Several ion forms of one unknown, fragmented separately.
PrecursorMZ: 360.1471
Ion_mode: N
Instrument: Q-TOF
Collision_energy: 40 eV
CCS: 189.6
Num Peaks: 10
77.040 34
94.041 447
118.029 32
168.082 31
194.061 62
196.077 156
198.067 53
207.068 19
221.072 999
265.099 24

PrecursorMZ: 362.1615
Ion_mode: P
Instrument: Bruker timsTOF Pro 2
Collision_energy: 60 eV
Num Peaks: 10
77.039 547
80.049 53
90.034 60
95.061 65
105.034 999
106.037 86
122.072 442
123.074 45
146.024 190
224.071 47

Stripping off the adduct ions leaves 361.1544 from 360.1471 as [M-H]-; 361.1542 from 362.1615 as [M+H]+.
Question: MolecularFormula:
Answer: C20H19N5O2
Question: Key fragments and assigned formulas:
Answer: from the [M+H]+ precursor, 146.024 C8H4NO2+; 122.072 C6H8N3+; 105.034 C7H5O+; 90.034 C6H4N+; 77.039 C6H5+
Question: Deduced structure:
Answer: O=C(Nc1ccccc1C(=O)NCCNc1ncccn1)c1ccccc1
Question: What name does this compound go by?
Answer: 2-benzamido-N-{2-[(pyrimidin-2-yl)amino]ethyl}benzamide
